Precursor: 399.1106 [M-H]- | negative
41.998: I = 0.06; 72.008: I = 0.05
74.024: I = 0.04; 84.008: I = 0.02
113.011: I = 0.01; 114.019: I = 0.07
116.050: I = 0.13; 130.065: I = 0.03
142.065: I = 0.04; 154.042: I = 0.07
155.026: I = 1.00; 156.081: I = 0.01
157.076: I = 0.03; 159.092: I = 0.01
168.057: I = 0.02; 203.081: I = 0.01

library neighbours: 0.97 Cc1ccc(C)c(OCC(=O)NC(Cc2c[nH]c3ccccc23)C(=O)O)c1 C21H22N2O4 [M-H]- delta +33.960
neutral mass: 400.1190
candidate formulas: C19H25FO4S2 (+0.1 ppm), C18H21FO9 (+2.3 ppm), C21H21ClN2O4 (-2.8 ppm), C13H22ClFN4O7 (+4.4 ppm), C12H22FN4O8P (+4.9 ppm); 90 CHNOPSFCl formulas within 5 ppm
formula: C21H21ClN2O4
fragments: 154.042 C8H9ClN-; 116.050 C8H6N-; 114.019 C4H4NO3-; 72.008 C2H2NO2-; 41.998 CNO-
class: Carboxylic acids and derivatives
smiles: Cc1cc(OCC(=O)NC(Cc2c[nH]c3ccccc23)C(=O)O)cc(C)c1Cl
instrument: Orbitrap ID-X
collision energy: NCE 60
